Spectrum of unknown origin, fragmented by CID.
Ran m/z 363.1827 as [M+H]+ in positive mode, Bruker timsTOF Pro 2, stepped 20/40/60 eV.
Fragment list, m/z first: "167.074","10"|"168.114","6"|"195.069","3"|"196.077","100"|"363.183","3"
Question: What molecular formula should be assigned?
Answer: C21H22N4O2
Question: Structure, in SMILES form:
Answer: O=C(c1ccccc1Nc1ccccc1)N1CCOC(Cn2cccn2)C1
